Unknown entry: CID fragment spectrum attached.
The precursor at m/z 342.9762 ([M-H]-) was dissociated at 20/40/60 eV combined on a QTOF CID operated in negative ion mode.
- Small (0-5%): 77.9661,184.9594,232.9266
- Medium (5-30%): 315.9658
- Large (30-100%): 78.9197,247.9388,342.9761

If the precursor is [M-H]-, then M = 342.9762 + 1.0073 = 343.9835 Da.
The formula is C12H13BrN2O3S (+1.3 ppm, RDBE 7).
Can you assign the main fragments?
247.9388 C7H7BrNO2S-, loss of C5H5NO
78.9197 Br-, loss of C12H12N2O3S; bromide
Candidate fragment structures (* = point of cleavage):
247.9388 *NS(=O)(=O)c1ccc(C)cc1Br
Structure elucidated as Brc1cc(C)ccc1S(=O)(=O)Nc1onc(C)c1C; its formula is C12H13BrN2O3S.
